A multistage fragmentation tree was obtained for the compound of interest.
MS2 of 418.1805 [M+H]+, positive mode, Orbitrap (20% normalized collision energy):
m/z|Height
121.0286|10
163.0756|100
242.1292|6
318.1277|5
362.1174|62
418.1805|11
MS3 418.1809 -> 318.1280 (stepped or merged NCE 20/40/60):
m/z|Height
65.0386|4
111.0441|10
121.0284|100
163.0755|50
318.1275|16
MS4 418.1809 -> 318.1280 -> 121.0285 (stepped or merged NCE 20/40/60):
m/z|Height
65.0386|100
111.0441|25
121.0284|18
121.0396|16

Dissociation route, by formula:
C21H28N3O4S+ -(C5H8O2)-> C16H20N3O2S+ -(C9H15N3S)-> C7H5O2+
FORMULA	C21H27N3O4S
NAME	autogramin-2
SMILES	CC(C)Oc1ccc(C(=O)Nc2nc3c(s2)CN(C(=O)OC(C)(C)C)CC3)cc1
